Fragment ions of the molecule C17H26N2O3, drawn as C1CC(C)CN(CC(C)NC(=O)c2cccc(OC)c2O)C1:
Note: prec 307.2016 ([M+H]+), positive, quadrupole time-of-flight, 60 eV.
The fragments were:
65.0391 4 C5H5+
67.0544 5 C5H7+
77.0390 17 C6H5+
80.0263 4 C5H4O+
93.0338 17 C6H5O+
95.0496 5 C6H7O+
107.0370 10 C6H5NO+
108.0211 36 C6H4O2+
123.0444 7 C7H7O2+
135.0320 78 C7H5NO2+
136.0160 34
140.1438 6 C9H18N+
150.0554 16 C8H8NO2+
151.0396 100 C8H7O3+
193.0739 10
208.0961 5 C11H14NO3+
Ion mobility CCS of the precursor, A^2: 174.4
